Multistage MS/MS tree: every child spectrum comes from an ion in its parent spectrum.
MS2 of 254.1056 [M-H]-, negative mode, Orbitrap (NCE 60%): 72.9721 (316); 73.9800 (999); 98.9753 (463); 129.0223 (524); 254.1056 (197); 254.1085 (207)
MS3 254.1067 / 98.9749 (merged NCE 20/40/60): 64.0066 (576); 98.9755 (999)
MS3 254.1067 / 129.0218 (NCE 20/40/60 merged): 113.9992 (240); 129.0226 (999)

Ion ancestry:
C12H17ClN3O-, minus C9H17NO gives C3ClN2-
C12H17ClN3O-, minus C7H11NO gives C5H6ClN2-
FORMULA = C12H18ClN3O
NAME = 1-(4-chloro-3-ethyl-1H-pyrazole-5-carbonyl)azepane
SMILES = CCc1n[nH]c(C(=O)N2CCCCCC2)c1Cl
